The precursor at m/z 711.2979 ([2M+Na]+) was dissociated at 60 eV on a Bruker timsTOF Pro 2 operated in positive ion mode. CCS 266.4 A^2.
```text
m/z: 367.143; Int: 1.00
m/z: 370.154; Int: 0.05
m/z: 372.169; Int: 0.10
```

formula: C19H21FN2O3
fragments: 367.143 C19H21FN2NaO3+
rdbe: 10
